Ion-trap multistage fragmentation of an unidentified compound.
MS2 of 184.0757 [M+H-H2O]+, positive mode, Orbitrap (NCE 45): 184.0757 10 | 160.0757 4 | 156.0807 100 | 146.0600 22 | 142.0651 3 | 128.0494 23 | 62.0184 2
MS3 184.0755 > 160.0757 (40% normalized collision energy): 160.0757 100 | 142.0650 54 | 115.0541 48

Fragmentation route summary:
C12H10NO+ -(C2)-> C10H10NO+
Elemental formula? C12H11NO2
Resolved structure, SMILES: c1cccc2nc(CCC(=O)O)ccc12
Name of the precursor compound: 2-quinolinepropanoic acid
